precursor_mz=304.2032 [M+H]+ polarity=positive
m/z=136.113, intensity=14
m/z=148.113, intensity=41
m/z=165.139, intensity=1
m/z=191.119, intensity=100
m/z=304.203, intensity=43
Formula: C17H25N3O2
Fragments: 191.119 C11H15N2O+, 148.113 C10H14N+, 136.113 C9H14N+
Smiles: CCN(C)c1ccccc1CNC(=O)NC1CC2CCC1O2
Instrument: Bruker timsTOF Pro 2
Collision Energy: 20 eV
Ccs: 172.9
